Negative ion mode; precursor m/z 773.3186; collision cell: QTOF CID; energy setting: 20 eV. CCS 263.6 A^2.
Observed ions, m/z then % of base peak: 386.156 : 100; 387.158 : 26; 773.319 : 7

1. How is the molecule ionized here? [2M-H]-
2. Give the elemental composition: C20H25N3O3S
3. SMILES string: CC(NC(=O)N1CCC(c2ccccc2)CC1)c1cccc(S(N)(=O)=O)c1
4. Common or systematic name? 4-phenyl-N-[1-(3-sulfamoylphenyl)ethyl]piperidine-1-carboxamide
